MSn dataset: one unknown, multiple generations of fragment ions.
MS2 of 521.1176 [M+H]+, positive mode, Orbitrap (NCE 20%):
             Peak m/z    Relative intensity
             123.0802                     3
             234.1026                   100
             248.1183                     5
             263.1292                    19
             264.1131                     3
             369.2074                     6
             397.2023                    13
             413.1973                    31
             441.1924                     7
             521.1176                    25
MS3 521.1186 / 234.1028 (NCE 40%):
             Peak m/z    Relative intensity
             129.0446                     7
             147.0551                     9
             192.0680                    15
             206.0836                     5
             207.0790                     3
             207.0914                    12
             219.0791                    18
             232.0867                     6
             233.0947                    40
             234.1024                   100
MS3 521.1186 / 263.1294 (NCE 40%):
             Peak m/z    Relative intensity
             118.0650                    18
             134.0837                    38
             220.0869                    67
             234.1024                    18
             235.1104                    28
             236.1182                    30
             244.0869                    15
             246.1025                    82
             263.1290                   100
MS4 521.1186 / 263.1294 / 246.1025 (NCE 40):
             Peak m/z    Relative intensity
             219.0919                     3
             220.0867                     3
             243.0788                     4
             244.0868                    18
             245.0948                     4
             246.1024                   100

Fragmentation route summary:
C26H26BrN4O3+, minus C11H14BrNO3 gives C15H12N3+
C26H26BrN4O3+, minus C10H11BrO3 gives C16H15N4+, minus H3N gives C16H12N3+
Identify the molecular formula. C26H25BrN4O3. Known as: Zaurategrast. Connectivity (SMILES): O=C(O)C(Cc1ccc(Nc2nccc3ccncc23)cc1)NC1=C(Br)C(=O)C12CCCCC2.
